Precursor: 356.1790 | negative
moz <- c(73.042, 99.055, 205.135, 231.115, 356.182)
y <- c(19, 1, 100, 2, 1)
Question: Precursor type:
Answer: [M-H]-
Question: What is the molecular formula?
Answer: C20H24FN3O2
Question: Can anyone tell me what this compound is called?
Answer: N-[1-(2,5-dimethylphenyl)ethyl]-2-({[(4-fluorophenyl)methyl]carbamoyl}amino)acetamide
Question: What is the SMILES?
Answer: Cc1ccc(C)c(C(C)NC(=O)CNC(=O)NCc2ccc(F)cc2)c1
Question: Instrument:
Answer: Bruker timsTOF Pro 2
Question: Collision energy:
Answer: stepped 20/40/60 eV
Question: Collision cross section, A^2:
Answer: 188.1
